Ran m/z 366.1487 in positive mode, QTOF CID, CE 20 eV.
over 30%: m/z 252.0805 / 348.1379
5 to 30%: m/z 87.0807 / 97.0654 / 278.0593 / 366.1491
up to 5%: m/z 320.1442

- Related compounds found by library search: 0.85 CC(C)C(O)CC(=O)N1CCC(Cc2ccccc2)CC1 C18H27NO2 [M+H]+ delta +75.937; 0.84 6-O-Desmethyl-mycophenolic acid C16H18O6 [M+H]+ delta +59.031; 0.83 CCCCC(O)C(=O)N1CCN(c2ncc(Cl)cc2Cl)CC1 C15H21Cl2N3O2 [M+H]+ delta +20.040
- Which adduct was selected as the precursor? [M+H]+
- MolecularFormula: C17H23N3O4S
- What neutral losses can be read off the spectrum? H2O (water) to 348.1379
- Which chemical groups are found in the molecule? amide; alcohol; nitrile; sulfonamide; benzene ring; piperazine
- Assigned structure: CCCC(C)(O)C(=O)N1CCN(S(=O)(=O)c2ccc(C#N)cc2)CC1
- Compound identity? 4-{[4-(2-hydroxy-2-methylpentanoyl)piperazin-1-yl]sulfonyl}benzonitrile
